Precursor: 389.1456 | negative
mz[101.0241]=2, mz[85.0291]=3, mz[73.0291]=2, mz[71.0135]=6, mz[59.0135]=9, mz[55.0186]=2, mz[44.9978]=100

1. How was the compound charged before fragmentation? [M+HCOO]-
2. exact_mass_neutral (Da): 344.1471
3. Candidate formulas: C16H24O8 (+0.8 ppm), C15H22F2N4OS (-2.4 ppm), C16H23F2N2O2P (+2.5 ppm); 29 CHNOPSFCl formulas within 5 ppm
4. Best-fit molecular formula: C16H24O8
5. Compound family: Carbohydrates and carbohydrate conjugates
6. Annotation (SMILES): COc1ccc(C(O)C(C)OC2OC(CO)C(O)C(O)C2O)cc1
7. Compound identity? (-)-erythro-Anethole glycol 2-glucoside
8. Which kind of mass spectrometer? Orbitrap ID-X
9. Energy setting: NCE 60%
